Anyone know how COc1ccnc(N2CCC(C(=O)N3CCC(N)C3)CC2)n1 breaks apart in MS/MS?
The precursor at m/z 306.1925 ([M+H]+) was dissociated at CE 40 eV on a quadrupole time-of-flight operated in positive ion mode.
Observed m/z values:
87.0928 [4]  109.0406 [13]  123.0923 [3]  126.0671 [3]  138.0671 [98]  164.0828 [39]  176.0828 [6]  190.0982 [7]  191.1052 [6]  192.1138 [100]  202.0982 [6]  220.1090 [42]
CCS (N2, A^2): 171.7
